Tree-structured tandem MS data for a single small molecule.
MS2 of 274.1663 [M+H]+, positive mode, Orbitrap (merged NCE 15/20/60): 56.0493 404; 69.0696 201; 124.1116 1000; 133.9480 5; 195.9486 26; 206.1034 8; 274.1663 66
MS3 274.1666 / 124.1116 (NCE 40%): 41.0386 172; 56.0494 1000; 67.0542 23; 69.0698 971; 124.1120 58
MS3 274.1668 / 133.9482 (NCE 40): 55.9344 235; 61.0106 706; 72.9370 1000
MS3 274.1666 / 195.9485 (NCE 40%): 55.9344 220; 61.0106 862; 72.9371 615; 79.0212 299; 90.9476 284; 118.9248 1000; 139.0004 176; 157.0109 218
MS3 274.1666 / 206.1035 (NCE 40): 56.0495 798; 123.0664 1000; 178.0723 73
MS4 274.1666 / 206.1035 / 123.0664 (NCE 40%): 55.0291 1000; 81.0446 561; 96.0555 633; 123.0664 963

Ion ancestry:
C14H20N5O+, minus C6H6N4O gives C8H14N+
C14H20N5O+, minus C5H8 gives C9H12N5O+, minus C4H5NO gives C5H7N4+
Q: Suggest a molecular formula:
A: C14H19N5O
Q: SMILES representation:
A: Cn1ccc(-c2noc(C3CCN3C3CCCC3)n2)n1
